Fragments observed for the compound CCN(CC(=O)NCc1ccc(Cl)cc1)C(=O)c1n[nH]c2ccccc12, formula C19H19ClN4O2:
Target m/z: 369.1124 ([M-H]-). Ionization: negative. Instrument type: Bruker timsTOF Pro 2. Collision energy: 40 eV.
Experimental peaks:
> 30 % | 117.0462 [C7H5N2-]
5–30 % | 144.0326, 199.0386, 202.0992 [C11H12N3O-], 222.0201 [C10H7ClN2O2-], 225.0806 [C11H14ClN2O-], 266.0508, 284.0605
CCS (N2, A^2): 189.6
